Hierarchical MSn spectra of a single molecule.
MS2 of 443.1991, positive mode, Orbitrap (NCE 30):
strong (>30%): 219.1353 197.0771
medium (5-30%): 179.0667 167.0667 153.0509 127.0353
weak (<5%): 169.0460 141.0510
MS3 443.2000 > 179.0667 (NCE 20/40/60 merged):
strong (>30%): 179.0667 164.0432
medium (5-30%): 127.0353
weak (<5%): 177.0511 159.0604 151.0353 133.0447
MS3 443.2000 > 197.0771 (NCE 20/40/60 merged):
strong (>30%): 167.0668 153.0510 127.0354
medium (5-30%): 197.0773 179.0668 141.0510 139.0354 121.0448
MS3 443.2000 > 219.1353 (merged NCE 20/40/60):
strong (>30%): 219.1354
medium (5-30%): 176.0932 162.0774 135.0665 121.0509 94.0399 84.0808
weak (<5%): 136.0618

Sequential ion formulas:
C22H25F2N6O2+ -(C11H16N6O2)-> C11H9F2+
C22H25F2N6O2+ -(C11H14N6O)-> C11H11F2O+
C22H25F2N6O2+ -(C12H10F2O2)-> C10H15N6+
So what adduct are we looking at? [M+H]+
Write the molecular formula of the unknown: C22H24F2N6O2
Assigned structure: CC1CN(C(=O)C2(c3ccc(F)cc3F)CCOCC2)CCN1c1nccn2cnnc12
